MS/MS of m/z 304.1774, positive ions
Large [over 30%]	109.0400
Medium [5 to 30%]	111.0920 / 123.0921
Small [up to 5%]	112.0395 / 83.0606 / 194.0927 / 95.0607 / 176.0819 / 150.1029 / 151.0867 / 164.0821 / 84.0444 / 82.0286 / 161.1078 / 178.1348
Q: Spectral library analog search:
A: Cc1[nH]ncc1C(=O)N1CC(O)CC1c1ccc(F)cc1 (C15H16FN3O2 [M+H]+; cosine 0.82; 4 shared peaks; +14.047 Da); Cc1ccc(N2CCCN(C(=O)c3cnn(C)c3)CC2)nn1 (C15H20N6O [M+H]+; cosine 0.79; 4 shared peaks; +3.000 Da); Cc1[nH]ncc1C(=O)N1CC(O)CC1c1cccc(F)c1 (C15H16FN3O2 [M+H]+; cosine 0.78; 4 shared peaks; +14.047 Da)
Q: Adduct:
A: [M+H]+
Q: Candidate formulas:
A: C15H21N5O2 (+2.0 ppm), C13H26N3O3P (-3.5 ppm), C14H26ClN3O2 (-4.1 ppm), C14H25NO6 (+6.4 ppm), C10H19F2N9 (-10.0 ppm); 14 CHNOPSFCl formulas within 10 ppm
Q: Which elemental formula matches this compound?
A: C15H21N5O2
Q: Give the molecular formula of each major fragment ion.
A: 123.0921 C7H11N2+; 112.0395 C5H6NO2+; 111.0920 C6H11N2+; 109.0400 C5H5N2O+; 83.0606 C4H7N2+
Q: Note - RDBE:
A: 8
Q: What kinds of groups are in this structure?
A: amide, pyrazole
Q: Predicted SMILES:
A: Cc1nn(C)c(C)c1C1OCCC1NC(=O)c1ccnn1C
Q: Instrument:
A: Bruker timsTOF Pro 2
Q: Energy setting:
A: 40 eV
Q: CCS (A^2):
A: 172.7
